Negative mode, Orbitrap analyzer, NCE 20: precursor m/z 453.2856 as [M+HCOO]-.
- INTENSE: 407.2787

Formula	C24H40O5
Class	Lipids and lipid-like molecules > Steroids and steroid derivatives > Bile acids, alcohols and derivatives
Np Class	Terpenoids / Steroids
Smiles	C1CC2(C)C(CC1O)CC(O)C1C2CC(O)C2(C)C(C(C)CCC(=O)O)CCC12
Reported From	Homo sapiens, Caenorhabditis elegans
